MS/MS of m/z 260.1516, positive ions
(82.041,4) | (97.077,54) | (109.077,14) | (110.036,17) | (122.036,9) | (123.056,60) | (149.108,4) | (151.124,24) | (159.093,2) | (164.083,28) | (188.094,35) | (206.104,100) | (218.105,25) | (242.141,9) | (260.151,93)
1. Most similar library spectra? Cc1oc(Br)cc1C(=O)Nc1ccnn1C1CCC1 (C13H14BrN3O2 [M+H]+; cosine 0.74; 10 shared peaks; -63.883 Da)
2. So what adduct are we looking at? [M+H]+
3. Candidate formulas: C11H22N3O2P (-2.5 ppm), C12H22ClN3O (-3.2 ppm), C13H17N5O (+3.9 ppm), C13H25NS2 (+5.7 ppm); 9 CHNOPSFCl formulas within 10 ppm
4. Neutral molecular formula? C13H17N5O
5. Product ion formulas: 206.104 C9H12N5O+, 188.094 C9H10N5+, 164.083 C8H10N3O+, 123.056 C6H7N2O+, 97.077 C5H9N2+
6. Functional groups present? amide; pyrazole
7. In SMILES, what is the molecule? Cc1cc(C(=O)Nc2ccnn2CC2CC2)n(C)n1
8. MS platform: Bruker timsTOF Pro 2
9. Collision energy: 20/40/60 eV combined
10. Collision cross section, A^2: 165.3
